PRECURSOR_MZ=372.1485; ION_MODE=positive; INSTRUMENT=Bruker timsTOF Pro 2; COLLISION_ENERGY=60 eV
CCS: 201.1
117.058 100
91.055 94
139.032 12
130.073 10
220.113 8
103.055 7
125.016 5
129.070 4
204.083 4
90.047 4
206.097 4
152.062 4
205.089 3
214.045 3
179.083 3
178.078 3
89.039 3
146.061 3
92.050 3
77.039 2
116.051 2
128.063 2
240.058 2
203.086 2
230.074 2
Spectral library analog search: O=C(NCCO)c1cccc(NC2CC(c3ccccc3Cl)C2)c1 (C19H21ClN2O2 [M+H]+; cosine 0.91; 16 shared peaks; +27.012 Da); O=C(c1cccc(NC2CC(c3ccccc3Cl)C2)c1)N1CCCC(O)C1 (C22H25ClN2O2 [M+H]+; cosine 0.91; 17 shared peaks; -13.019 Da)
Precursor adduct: [M+H]+
Candidate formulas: C12H20F3N5O5 (-1.2 ppm), C20H22ClN3O2 (+3.1 ppm), C12H19FN9O2P (+7.8 ppm); 78 CHNOPSFCl formulas within 10 ppm
Identify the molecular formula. C20H22ClN3O2
Write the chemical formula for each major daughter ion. 220.113 C16H14N+; 139.032 C8H8Cl+; 117.058 C8H7N+; 103.055 C8H7+; 91.055 C7H7+
Functional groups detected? amide, aniline nitrogen, benzene ring, aryl chloride
Best-matching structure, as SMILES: NC(=O)CCNC(=O)c1cccc(NC2CC(c3ccccc3Cl)C2)c1
